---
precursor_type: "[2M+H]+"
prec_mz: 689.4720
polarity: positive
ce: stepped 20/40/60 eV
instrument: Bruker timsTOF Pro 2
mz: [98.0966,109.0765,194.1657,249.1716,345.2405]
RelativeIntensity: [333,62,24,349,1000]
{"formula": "C18H28N6O", "fragments": "345.2405 C18H29N6O+, 249.1716 C13H21N4O+, 98.0966 C6H12N+", "groups": "urea; pyrazole", "smiles": "CCn1cc(CNC(=O)N2CCCCCC2c2c(C)n[nH]c2C)cn1"}
